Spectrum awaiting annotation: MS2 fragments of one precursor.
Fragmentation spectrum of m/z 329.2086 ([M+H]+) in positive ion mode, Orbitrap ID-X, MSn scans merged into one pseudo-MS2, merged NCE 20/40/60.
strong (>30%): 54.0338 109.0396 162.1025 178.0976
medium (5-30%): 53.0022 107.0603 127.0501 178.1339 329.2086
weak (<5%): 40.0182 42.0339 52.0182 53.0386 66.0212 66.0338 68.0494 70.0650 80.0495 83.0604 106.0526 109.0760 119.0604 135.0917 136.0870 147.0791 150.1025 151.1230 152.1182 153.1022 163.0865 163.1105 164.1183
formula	C17H24N6O
smiles	Cc1cc(N2CCN(C(=O)c3ccnn3C)CC2)nc(C(C)C)n1
